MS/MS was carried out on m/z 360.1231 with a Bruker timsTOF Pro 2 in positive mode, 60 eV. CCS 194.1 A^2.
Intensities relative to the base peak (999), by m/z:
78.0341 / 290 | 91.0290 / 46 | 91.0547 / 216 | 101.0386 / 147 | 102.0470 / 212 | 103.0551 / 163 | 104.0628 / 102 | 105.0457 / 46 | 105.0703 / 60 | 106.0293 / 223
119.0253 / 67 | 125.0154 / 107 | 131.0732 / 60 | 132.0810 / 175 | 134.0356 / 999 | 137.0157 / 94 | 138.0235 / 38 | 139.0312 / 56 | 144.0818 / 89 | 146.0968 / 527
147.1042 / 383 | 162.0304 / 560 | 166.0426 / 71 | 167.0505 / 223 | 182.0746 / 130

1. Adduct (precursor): [M+H]+
2. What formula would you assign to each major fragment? 162.0304 C7H4N3O2+; 147.1042 C10H13N+; 146.0968 C10H12N+; 134.0356 C6H4N3O+; 132.0810 C9H10N+; 103.0551 C8H7+; 102.0470 C8H6+; 91.0547 C7H7+
3. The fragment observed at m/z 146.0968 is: C10H12N+
4. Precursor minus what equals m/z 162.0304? C10H15ClN2
5. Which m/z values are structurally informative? 125.0154 = chlorobenzyl, 91.0547 = benzyl/tropylium
6. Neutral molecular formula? C17H18ClN5O2
7. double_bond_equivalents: 11
8. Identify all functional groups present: amide, tertiary amine, benzene ring, pyridine, aryl chloride
9. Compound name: N-[1-(4-chlorophenyl)-2-(dimethylamino)ethyl]-3-oxo-2H,3H-[1,2,4]triazolo[4,3-a]pyridine-6-carboxamide
10. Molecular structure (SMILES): Clc1ccc(C(CN(C)C)NC(=O)c2ccc3n[nH]c(=O)n3c2)cc1
